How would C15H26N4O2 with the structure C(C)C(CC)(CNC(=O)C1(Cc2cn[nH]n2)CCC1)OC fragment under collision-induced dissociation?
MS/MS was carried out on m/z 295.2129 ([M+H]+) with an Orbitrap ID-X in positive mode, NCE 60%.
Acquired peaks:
peakList = [(53.038, 90), (54.034, 151), (55.054, 406), (58.065, 79), (65.038, 51), (67.041, 45), (67.054, 74), (68.049, 39), (79.054, 256), (80.049, 999), (81.070, 342), (83.085, 40), (91.054, 220), (93.057, 500), (100.112, 126), (136.087, 283)]
